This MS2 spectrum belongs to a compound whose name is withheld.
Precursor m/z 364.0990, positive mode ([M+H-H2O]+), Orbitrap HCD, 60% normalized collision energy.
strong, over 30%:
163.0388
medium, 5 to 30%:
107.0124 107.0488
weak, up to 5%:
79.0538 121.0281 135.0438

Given [M+H-H2O]+, one obtains M = 364.0990 + 17.0033 = 381.1023 Da.
There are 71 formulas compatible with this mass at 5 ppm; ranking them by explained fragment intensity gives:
C18H17F2NO6 -0.3 ppm, 100%
C12H19N3O11 +0.9 ppm, 100%
C13H23N3O6S2 -1.4 ppm, 100%
C13H15N7O7 -2.6 ppm, 100%
C21H19NO4S -3.1 ppm, 100%
No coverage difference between C21H19NO4S and C12H19N3O11 was observed; formula = C21H19NO4S (-3.1 ppm, RDBE 13).
Interpreting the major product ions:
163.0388 C9H7O3+, loss of C12H11NS
121.0281 C7H5O2+, loss of C14H13NOS
107.0488 C7H7O+, loss of C14H11NO2S
107.0124 C6H3O2+, loss of C15H15NOS
79.0538 C6H7+, loss of C15H11NO3S
The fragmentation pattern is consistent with O=C(NCC(O)c1ccc(-c2cccs2)cc1)c1cccc2c1OCCO2, formula C21H19NO4S.
